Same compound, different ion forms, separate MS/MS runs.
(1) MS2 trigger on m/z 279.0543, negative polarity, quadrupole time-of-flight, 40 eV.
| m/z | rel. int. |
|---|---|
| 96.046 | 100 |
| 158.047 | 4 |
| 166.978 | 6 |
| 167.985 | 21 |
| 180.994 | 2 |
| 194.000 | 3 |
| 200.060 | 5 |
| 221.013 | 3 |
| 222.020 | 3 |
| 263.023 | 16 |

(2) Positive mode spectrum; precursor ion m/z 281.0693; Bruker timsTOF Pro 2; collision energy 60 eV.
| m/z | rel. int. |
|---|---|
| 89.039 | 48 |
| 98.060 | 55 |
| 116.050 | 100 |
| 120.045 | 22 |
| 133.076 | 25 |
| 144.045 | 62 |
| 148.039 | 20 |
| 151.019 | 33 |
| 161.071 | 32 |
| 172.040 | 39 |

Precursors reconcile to 280.0616 from 279.0543 as [M-H]-, 280.0620 from 281.0693 as [M+H]+.
formula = C13H13ClN2O3
fragments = from the [M+H]+ precursor, 148.039 C8H6NO2+; 120.045 C7H6NO+; 98.060 C5H8NO+; 89.039 C7H5+
name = N-(4-chloro-3-methoxyphenyl)-2,4-dimethyl-1,3-oxazole-5-carboxamide
smiles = COc1cc(NC(=O)c2oc(C)nc2C)ccc1Cl
